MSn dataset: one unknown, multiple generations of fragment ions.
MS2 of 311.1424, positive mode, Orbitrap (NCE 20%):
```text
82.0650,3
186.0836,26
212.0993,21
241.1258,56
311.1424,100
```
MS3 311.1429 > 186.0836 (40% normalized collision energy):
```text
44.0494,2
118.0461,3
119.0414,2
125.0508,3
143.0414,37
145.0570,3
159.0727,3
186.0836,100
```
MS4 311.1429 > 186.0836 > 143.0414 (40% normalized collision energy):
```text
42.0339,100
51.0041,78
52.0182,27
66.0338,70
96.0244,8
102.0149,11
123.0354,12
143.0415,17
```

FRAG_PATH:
C13H17F2N6O+ -(C5H7N3O)-> C8H10F2N3+ -(C2H5N)-> C6H5F2N2+
{"adduct": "[M+H]+", "formula": "C13H16F2N6O", "smiles": "Cc1nc(C(F)F)cc(N2CCN(Cc3ncon3)CC2)n1"}
